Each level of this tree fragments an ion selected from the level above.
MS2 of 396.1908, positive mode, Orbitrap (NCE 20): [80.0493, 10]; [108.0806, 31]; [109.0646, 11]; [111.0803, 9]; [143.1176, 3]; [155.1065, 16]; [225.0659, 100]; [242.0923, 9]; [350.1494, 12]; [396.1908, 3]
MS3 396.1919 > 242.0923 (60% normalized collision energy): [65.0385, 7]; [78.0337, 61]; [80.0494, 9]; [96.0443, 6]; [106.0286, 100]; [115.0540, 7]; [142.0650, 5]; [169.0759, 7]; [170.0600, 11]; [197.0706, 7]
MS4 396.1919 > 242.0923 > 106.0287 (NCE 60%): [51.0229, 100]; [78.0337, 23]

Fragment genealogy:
C22H26N3O4+ -(C9H14O2)-> C13H12N3O2+ -(C7H8N2O)-> C6H4NO+
{"adduct": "[M+H]+", "formula": "C22H25N3O4", "smiles": "CCOC1CC(NC(=O)c2cccc(NC(=O)c3cccnc3)c2)C12CCCO2"}
